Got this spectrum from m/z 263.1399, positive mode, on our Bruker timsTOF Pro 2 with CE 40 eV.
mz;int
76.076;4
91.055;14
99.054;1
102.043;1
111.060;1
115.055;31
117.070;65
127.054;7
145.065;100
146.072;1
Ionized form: [M+H]+
Give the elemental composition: C14H18N2O3
SMILES: CC(CO)NC(=O)NC(C)c1cc2ccccc2o1
Chemical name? 1-[1-(1-benzofuran-2-yl)ethyl]-3-(1-hydroxypropan-2-yl)urea
